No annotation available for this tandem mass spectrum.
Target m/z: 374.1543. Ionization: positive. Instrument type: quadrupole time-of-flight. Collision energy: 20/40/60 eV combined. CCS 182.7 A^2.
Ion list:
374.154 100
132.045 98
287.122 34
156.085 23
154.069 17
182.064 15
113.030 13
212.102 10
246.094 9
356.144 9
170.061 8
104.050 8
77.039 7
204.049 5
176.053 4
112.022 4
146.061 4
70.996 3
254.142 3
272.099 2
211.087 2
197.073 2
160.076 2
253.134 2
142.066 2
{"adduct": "[M+H]+", "formula": "C19H23N3O3S", "groups": "amide; carbamate; benzene ring; thiazole", "smiles": "CCCCc1nc(C)c(C(=O)Nc2cccc(CN3CCOC3=O)c2)s1"}
